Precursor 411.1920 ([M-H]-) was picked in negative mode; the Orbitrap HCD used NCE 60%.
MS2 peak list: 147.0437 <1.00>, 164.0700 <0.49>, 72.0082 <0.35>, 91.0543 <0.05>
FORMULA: C23H28N2O5
GROUPS: carboxylic acid; methoxy; urea; benzene ring
SMILES: COc1ccc(C2(CNC(=O)NC(Cc3ccccc3)C(=O)O)CCOCC2)cc1
